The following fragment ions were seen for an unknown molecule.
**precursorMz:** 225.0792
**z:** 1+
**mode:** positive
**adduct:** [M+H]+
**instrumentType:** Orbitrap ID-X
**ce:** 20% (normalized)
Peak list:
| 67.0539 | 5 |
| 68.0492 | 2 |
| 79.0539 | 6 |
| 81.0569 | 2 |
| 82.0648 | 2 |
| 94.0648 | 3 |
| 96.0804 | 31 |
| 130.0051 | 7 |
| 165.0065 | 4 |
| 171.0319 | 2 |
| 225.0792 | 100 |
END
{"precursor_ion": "C11H14ClN2O+", "formula": "C11H13ClN2O", "smiles": "Clc1ccc(OCC2CC3CC3N2)cn1", "name": "Ropanicant"}
